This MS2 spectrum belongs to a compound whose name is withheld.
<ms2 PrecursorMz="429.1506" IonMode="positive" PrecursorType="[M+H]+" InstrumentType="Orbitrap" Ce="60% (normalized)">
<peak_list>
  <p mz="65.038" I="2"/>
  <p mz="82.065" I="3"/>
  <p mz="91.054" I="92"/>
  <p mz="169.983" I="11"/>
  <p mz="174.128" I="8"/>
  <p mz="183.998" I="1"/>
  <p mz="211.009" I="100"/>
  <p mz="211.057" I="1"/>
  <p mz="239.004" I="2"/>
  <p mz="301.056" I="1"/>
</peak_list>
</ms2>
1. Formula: C22H25ClN4OS
2. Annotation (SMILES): CN(CC(=O)NC1CCN(Cc2ccccc2)CC1)c1nc2c(Cl)cccc2s1
